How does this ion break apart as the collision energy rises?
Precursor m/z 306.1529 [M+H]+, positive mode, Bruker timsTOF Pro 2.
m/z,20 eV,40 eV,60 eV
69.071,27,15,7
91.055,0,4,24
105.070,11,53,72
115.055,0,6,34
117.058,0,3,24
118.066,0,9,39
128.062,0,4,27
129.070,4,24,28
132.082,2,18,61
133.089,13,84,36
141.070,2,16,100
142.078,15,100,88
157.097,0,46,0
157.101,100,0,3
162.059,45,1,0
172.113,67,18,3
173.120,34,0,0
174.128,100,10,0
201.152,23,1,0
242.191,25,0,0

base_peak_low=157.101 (C12H13+); base_peak_high=141.070 (C11H9+)
- Provide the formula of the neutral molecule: C17H23NO2S
- Structure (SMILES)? Cc1ccc(C23CC2CN(S(=O)(=O)C2(C)CC2C)C3)cc1
